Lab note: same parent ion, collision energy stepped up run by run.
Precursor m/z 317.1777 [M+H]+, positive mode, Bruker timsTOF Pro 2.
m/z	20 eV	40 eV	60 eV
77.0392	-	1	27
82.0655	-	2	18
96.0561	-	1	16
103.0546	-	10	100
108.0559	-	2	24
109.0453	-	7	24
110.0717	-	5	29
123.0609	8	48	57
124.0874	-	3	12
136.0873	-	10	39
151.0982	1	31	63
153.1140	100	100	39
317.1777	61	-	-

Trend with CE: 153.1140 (C7H13N4+) dominant early, 103.0546 (C8H7+) dominant late.
{"fragments": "153.1140 C7H13N4+, 151.0982 C7H11N4+, 136.0873 C7H10N3+, 124.0874 C6H10N3+, 123.0609 C8H8F+, 110.0717 C5H8N3+, 109.0453 C7H6F+, 108.0559 C5H6N3+", "formula": "C17H21FN4O", "smiles": "CC(CC(=O)N1CCC(c2nnc[nH]2)CC1)c1ccccc1F"}
